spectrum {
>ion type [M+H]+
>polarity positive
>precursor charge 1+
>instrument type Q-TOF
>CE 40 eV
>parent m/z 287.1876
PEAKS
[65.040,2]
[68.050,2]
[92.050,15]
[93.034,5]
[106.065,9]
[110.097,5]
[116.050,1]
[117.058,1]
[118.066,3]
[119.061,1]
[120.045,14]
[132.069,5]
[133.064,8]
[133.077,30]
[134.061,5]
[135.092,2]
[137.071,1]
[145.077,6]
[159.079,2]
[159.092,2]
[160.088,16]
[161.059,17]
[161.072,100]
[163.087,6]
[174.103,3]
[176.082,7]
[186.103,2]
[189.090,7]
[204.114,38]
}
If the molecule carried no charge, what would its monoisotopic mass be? 286.1794. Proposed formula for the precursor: C16H23N4O+. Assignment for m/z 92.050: C6H6N+. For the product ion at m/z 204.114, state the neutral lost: C5H9N. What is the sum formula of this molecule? C16H22N4O. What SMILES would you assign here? Cc1ncc(C(=O)NCCN2CC=CCC2)c(C2CC2)n1.
